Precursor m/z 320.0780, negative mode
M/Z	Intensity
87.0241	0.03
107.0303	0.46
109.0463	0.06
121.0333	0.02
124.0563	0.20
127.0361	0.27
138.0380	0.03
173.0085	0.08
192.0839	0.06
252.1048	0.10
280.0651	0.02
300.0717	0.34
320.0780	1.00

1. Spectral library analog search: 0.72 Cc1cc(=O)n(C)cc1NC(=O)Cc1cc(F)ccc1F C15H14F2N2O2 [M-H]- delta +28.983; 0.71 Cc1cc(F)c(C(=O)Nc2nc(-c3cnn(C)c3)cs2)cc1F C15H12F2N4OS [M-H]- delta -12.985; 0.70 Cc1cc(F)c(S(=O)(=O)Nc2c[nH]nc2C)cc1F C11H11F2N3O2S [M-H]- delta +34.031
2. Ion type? [M-H]-
3. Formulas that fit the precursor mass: C7H21FN5O2PS2 (-1.7 ppm), C13H17F2NO4S (+2.0 ppm), C8H21ClFN5OS2 (-2.3 ppm), C10H16ClN5O5 (+4.0 ppm), C12H19NO7S (-9.2 ppm); 64 CHNOPSFCl formulas within 10 ppm
4. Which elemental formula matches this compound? C13H17F2NO4S
5. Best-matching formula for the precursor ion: C13H16F2NO4S-
6. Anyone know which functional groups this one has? alcohol; sulfonamide; benzene ring; aryl fluoride
7. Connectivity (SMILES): Cc1cc(F)c(S(=O)(=O)NCC2CCC(CO)O2)c(F)c1
8. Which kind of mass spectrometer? Bruker timsTOF Pro 2
9. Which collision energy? 20/40/60 eV combined
10. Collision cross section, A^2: 169.3
